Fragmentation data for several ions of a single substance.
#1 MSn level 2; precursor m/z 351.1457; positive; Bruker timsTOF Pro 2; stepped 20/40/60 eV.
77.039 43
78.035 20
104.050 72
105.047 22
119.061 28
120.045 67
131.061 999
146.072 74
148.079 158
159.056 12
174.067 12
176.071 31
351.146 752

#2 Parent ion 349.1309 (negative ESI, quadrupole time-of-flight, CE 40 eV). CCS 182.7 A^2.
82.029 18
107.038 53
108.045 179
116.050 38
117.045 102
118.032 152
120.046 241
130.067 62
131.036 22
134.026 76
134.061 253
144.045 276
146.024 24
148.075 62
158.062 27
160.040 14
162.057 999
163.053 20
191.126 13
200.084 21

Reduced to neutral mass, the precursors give 350.1384 from 351.1457 as [M+H]+; 350.1382 from 349.1309 as [M-H]-.
What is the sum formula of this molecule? C19H18N4O3. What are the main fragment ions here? from the [M+H]+ precursor, 146.072 C8H8N3+; 131.061 C8H7N2+; 120.045 C7H6NO+; 104.050 C7H6N+; 77.039 C6H5+. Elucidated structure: CC1Oc2ccccc2N(CC(=O)NCc2ccn3ccnc3c2)C1=O. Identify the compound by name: N-({imidazo[1,2-a]pyridin-7-yl}methyl)-2-(2-methyl-3-oxo-3,4-dihydro-2H-1,4-benzoxazin-4-yl)acetamide.
